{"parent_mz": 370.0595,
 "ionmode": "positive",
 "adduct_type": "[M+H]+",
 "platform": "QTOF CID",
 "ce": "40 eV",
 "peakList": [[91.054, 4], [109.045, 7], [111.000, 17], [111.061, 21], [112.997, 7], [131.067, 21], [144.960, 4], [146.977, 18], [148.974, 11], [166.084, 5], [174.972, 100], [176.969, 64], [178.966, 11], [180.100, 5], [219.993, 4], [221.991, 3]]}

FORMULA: C15H16Cl2F3NO2
NAME: 2-(2,5-dichlorophenoxy)-N-[3-(trifluoromethyl)cyclohexyl]acetamide
SMILES: O=C(COc1cc(Cl)ccc1Cl)NC1CCCC(C(F)(F)F)C1
